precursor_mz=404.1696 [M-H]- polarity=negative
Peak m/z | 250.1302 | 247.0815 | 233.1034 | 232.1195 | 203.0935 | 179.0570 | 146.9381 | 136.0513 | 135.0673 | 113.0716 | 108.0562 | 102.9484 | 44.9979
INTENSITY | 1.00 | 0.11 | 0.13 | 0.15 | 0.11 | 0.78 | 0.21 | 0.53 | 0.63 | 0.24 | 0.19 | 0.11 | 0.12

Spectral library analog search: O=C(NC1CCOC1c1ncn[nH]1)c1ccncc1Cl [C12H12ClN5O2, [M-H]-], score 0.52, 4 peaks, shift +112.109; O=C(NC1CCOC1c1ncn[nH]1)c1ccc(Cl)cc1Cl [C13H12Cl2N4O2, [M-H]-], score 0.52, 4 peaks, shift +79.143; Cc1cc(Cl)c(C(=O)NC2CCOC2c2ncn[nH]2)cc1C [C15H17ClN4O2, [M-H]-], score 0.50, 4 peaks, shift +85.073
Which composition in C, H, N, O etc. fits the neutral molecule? C17H23N7O5
Fragmentation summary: 250.1302 C11H16N5O2-, 179.0570 C7H7N4O2-, 136.0513 C6H6N3O-, 135.0673 C6H7N4-, 113.0716 C5H9N2O-
Calculate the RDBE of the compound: 10
2D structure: CN1C(=O)CC(C(=O)NC(Cc2cnc[nH]2)C(=O)N2CCCC2C(N)=O)NC1=O
Identified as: Taltirelin
MS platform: Orbitrap ID-X
CE: 30% (normalized)
